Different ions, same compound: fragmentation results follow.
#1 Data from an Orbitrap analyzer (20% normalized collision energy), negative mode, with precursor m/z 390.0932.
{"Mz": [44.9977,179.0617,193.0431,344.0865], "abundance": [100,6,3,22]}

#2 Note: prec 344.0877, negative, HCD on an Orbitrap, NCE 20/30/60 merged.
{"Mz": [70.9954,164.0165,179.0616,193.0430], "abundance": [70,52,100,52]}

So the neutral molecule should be 345.0950 from 390.0932 as [M+HCOO]-; 345.0950 from 344.0877 as [M-H]-.
FORMULA	C17H16FN3O2S
FRAGMENTS	from the [M+HCOO]- precursor, 344.0865 C17H15FN3O2S-
SMILES	Cc1nc(-c2ccco2)sc1CNC(=O)NCc1ccc(F)cc1
